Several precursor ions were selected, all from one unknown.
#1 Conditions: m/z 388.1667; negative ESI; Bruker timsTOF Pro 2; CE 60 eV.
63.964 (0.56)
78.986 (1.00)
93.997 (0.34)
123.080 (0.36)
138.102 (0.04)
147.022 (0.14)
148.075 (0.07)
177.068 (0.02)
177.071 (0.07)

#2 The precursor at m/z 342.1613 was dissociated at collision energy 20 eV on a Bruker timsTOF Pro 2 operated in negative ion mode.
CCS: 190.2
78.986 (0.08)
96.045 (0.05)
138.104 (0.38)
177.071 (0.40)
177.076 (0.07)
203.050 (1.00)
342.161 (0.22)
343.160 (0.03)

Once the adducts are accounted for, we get 343.1685 from 388.1667 as [M+HCOO]-, 343.1686 from 342.1613 as [M-H]-.
{"formula": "C14H25N5O3S", "fragments": "from the [M-H]- precursor, 203.050 C7H11N2O3S-; 138.104 C7H12N3-; 96.045 C5H6NO-; 78.986 CH3O2S-", "smiles": "CC(C)c1nn(C)cc1NC(=O)NC1CCN(S(C)(=O)=O)CC1", "name": "1-(1-methanesulfonylpiperidin-4-yl)-3-[1-methyl-3-(propan-2-yl)-1H-pyrazol-4-yl]urea"}
